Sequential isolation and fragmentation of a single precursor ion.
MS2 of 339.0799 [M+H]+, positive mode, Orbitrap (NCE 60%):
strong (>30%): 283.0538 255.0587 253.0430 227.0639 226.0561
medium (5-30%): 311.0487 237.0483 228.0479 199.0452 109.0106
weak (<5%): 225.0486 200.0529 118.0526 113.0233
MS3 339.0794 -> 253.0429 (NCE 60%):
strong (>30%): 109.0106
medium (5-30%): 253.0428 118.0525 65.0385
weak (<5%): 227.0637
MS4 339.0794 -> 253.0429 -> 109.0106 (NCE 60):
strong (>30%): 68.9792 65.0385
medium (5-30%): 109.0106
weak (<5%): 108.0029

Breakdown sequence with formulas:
C18H15N2O3S+ -(C4H6O2)-> C14H9N2OS+
Which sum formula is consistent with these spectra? C18H14N2O3S. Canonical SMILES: O=C(Nc1ccc(-c2nc3ccccc3s2)cc1)C1=COCCO1.
